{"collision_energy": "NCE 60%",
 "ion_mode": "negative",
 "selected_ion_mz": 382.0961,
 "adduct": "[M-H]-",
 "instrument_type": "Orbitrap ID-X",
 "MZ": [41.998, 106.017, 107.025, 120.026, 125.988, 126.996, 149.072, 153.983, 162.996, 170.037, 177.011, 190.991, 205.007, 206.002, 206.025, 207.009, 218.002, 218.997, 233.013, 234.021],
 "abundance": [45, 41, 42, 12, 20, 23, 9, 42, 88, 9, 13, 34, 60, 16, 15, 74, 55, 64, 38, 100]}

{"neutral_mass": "383.1037", "precursor_ion": "C20H17ClN3O3-", "fragments": "233.013 C11H6ClN2O2-; 218.002 C11H5ClNO2-; 205.007 C11H6ClO2-; 190.991 C10H4ClO2-; 162.996 C9H4ClO-; 126.996 C6H4ClO-; 107.025 C5H3N2O-; 41.998 CNO-", "diagnostic_ions": "41.998 = cyanate", "formula": "C20H18ClN3O3", "rdbe": "13", "groups": "amide, methoxy, aniline nitrogen, benzene ring, furan, aryl chloride", "smiles": "COc1ccc(-c2ccc(C=NNC(=O)CNc3ccccc3)o2)cc1Cl", "name": "2-anilino-N'-{[5-(3-chloro-4-methoxyphenyl)-2-furyl]methylene}acetohydrazide"}
